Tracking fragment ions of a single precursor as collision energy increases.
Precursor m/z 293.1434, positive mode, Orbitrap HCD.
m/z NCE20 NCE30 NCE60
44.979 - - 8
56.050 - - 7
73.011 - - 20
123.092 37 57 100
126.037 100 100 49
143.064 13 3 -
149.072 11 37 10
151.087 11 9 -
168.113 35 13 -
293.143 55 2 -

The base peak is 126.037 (C6H8NS+) when the collision energy is low and 123.092 (C7H11N2+) when it is high.
Which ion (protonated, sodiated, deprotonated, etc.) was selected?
[M+H]+
Give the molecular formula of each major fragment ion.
168.113 C8H14N3O+; 151.087 C8H11N2O+; 149.072 C8H9N2O+; 143.064 C6H11N2S+; 126.037 C6H8NS+; 123.092 C7H11N2+
Which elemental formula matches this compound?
C14H20N4OS
What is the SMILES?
Cc1csc(C(C)NC(=O)Cc2c(C)nn(C)c2C)n1
